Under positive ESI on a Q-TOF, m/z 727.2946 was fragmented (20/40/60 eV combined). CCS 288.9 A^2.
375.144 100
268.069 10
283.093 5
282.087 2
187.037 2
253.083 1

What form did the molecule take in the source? [2M+Na]+
Neutral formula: C19H20N4O3
Annotate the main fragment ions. 375.144 C19H20N4NaO3+; 268.069 C12H11N3NaO3+
SMILES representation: CCOc1cc(C(=O)Nc2ccn(C)n2)ccc1OCc1ccncc1
